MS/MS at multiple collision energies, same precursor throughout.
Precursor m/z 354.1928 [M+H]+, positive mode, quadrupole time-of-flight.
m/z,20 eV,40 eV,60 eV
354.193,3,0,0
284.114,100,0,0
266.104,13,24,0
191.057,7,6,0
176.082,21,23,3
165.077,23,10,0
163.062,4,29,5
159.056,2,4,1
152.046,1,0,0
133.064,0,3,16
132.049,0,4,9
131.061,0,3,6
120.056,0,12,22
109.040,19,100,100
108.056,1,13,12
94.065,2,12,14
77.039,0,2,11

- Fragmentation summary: 284.114 C14H14N5O2+, 266.104 C14H12N5O+, 176.082 C9H10N3O+, 165.077 C7H9N4O+, 163.062 C7H7N4O+, 94.065 C6H8N+, 77.039 C6H5+
- What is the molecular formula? C19H23N5O2
- Translate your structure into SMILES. CCC(CC)n1nc(C)cc1-c1nc(CC(=O)Nc2ccccc2)no1
